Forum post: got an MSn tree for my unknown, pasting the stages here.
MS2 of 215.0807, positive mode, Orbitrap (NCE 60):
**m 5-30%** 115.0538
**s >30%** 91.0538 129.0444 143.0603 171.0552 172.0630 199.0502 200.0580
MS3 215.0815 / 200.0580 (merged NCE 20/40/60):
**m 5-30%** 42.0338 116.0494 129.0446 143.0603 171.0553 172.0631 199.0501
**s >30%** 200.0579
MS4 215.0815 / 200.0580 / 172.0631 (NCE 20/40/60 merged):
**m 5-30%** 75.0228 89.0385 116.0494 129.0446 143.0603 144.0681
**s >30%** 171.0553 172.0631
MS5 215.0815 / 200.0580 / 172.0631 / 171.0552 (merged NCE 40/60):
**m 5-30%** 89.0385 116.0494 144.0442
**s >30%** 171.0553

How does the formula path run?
C12H11N2O2+, minus CH3 gives C11H8N2O2+, minus CO gives C10H8N2O+, minus H gives C10H7N2O+
- Adduct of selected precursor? [M+H-H2O]+
- Formula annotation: C12H12N2O3
- 2D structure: COc1ccccc1-c1nn(C)cc1C(=O)O
